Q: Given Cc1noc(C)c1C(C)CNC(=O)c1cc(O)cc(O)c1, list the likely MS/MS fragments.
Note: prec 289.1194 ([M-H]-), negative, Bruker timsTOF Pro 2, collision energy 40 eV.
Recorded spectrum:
**s (above 30% of base peak)** 109.031, 110.026, 164.035
**m (5-30%)** 108.022, 108.046, 121.029, 247.109
**w (below 5%)** 124.075, 152.035, 152.039, 192.065
CCS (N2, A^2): 176.7
